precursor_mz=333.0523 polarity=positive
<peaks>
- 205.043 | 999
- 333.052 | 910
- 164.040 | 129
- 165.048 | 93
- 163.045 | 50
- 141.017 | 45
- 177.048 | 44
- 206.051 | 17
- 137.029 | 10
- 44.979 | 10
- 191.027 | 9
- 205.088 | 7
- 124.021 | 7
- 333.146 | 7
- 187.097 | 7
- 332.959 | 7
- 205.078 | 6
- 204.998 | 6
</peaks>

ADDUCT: [M+H]+
CANDIDATE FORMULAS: C15H15ClF2O2S (+0.3 ppm), C16H13FN2OS2 (-0.9 ppm), C12H13ClF4O4 (+3.5 ppm), C11H13F4O5P (+4.1 ppm); 55 CHNOPSFCl formulas within 5 ppm
FORMULA: C16H13FN2OS2
FRAGMENTS: 205.043 C10H9N2OS+, 177.048 C9H9N2S+, 165.048 C8H9N2S+, 164.040 C8H8N2S+, 141.017 C7H6FS+
SMILES: Cc1nc2cc(NC(=O)CSc3ccc(F)cc3)ccc2s1
INSTRUMENT: Orbitrap ID-X
COLLISION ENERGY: NCE 20/45/60 merged
